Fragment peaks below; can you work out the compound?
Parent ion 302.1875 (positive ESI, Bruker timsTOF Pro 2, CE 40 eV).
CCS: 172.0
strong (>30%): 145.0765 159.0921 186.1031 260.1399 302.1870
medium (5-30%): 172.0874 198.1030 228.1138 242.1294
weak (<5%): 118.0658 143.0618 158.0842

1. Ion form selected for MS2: [M+H]+
2. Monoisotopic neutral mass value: 301.1790
3. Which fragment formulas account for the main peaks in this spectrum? 260.1399 C14H18N3O2+; 242.1294 C14H16N3O+; 228.1138 C13H14N3O+; 198.1030 C12H12N3+; 186.1031 C11H12N3+; 172.0874 C10H10N3+; 145.0765 C9H9N2+; 143.0618 C9H7N2+
4. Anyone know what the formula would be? C17H23N3O2
5. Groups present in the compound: aniline nitrogen; benzene ring; morpholine; pyrimidine
6. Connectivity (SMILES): Cc1ccc2ncnc(N3CCOC(COC(C)C)C3)c2c1
7. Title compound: 6-methyl-4-{2-[(propan-2-yloxy)methyl]morpholin-4-yl}quinazoline
